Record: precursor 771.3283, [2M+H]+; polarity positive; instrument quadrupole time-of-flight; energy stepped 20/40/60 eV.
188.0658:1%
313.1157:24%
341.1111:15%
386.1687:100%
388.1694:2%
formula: C18H22F3N3O3
smiles: CC(NC(=O)C1CC(=O)N(Cc2cccc(C(F)(F)F)c2)C1)C(=O)N(C)C
